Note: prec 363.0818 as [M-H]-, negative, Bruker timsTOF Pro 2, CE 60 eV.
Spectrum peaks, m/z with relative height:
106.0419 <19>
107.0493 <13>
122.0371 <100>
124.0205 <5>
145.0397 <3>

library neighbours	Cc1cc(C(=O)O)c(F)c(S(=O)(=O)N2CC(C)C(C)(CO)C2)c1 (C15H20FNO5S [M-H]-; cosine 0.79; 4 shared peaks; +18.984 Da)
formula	C17H17FN2O4S
fragments	145.0397 C8H5N2O-, 107.0493 C7H7O-, 106.0419 C7H6O-
smiles	Cc1ccc(O)c(S(=O)(=O)Nc2ccc(F)c(NC(=O)C3CC3)c2)c1
name	N-[2-fluoro-5-(2-hydroxy-5-methylbenzenesulfonamido)phenyl]cyclopropanecarboxamide
